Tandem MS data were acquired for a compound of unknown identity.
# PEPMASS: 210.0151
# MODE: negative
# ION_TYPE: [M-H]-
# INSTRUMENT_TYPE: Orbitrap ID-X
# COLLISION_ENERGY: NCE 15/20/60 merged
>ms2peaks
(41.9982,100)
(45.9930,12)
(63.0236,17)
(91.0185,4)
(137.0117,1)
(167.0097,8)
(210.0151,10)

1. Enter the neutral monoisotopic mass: 211.0229
2. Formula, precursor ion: C7H4N3O5-
3. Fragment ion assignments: 167.0097 C6H3N2O4-; 45.9930 NO2-; 41.9982 CNO-
4. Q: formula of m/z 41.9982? CNO-
5. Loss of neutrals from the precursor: CHNO (isocyanic acid) to 167.0097
6. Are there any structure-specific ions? 41.9982 = cyanate
7. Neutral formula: C7H5N3O5
8. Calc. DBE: 7
9. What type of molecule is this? Nitrobenzenes
10. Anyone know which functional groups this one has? amide; nitro; benzene ring
11. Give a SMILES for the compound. c1c([N+](=O)[O-])cc(C(N)=O)cc1[N+](=O)[O-]
12. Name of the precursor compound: 3,5-Dinitrobenzamide
